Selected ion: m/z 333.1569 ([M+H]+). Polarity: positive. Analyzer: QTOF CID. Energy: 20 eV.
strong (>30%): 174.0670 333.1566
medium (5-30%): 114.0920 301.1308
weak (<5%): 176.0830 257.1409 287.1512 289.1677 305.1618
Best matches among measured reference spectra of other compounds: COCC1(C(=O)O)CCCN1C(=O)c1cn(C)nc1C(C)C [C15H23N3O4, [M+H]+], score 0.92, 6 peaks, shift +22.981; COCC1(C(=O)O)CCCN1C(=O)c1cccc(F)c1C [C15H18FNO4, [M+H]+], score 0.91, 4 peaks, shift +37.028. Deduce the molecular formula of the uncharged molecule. C16H20N4O4. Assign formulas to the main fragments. 301.1308 C15H17N4O3+, 174.0670 C9H8N3O+, 114.0920 C6H12NO+. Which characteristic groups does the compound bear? carboxylic acid, amide, methoxy, pyridine, pyrrolidine, pyrazole. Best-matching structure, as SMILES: COCC1(C(=O)O)CCCN1C(=O)c1cnc2c(c1)c(C)nn2C. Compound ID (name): 1-{1,3-dimethyl-1H-pyrazolo[3,4-b]pyridine-5-carbonyl}-2-(methoxymethyl)pyrrolidine-2-carboxylic acid.
